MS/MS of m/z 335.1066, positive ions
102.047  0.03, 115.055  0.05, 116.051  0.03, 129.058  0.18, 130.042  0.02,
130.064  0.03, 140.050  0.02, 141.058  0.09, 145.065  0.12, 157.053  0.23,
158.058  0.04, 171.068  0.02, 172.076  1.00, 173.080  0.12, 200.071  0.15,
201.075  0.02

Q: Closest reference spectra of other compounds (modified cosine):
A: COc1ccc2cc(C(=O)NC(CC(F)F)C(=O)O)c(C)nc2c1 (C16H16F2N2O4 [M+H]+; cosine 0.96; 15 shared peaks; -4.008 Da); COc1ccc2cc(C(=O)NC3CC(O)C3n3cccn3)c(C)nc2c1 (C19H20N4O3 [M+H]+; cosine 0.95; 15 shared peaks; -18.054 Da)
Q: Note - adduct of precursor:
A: [M+H]+
Q: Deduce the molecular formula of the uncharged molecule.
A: C16H18N2O4S
Q: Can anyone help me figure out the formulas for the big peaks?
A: 200.071 C12H10NO2+, 172.076 C11H10NO+, 129.058 C9H7N+
Q: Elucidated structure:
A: COc1ccc2cc(C(=O)NC3CCS(=O)(=O)C3)c(C)nc2c1
Q: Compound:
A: N-(1,1-dioxo-1lambda6-thiolan-3-yl)-7-methoxy-2-methylquinoline-3-carboxamide
Q: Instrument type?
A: Bruker timsTOF Pro 2
Q: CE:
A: 60 eV
Q: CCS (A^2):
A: 181.2
